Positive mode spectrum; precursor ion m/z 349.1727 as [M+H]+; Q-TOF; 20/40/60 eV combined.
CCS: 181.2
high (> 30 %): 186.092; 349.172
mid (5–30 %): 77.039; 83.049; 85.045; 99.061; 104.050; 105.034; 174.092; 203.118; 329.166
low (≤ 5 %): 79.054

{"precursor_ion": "C19H23F2N2O2+", "fragments": "329.166 C19H22FN2O2+; 203.118 C12H15N2O+; 105.034 C7H5O+; 99.061 C6H8F+; 85.045 C5H6F+; 83.049 C5H7O+; 79.054 C6H7+; 77.039 C6H5+", "neutral_losses": "FH (hydrogen fluoride) to 329.166", "diagnostic_ions": "77.039 = phenyl", "formula": "C19H22F2N2O2", "rdbe": "9", "groups": "amide; benzene ring", "smiles": "Cc1oc(-c2ccccc2)nc1CCNC(=O)CC1CCC(F)(F)C1"}
